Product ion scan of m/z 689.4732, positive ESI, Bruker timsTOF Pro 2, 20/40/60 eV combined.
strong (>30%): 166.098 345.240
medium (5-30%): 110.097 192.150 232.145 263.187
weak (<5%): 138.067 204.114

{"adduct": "[2M+H]+", "neutral_mass": "344.2325", "formula": "C18H28N6O", "smiles": "CCOc1cncc(N(C)CC2CCCN(C)C2c2cncn2C)n1"}
